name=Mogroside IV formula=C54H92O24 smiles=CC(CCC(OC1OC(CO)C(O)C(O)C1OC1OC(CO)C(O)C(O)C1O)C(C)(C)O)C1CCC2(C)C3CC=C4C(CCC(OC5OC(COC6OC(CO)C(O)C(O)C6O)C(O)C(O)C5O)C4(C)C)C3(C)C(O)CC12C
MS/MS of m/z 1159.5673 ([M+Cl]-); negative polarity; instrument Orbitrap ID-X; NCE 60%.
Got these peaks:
above 30% of base peak: 71.0134 [C3H3O2-] 101.0241 [C4H5O3-] 85.0290 [C4H5O2-] 73.0292 [C3H5O2-] 113.0244 [C5H5O3-]
